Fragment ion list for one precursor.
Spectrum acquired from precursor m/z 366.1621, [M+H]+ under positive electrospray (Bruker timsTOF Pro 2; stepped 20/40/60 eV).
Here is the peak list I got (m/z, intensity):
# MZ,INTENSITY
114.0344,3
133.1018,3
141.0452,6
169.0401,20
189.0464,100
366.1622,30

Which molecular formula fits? C21H20FN3O2. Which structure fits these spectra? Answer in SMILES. c12ncc(NC(=O)C(=O)NCCc3ccc(CC)cc3)cc1cccc2F.
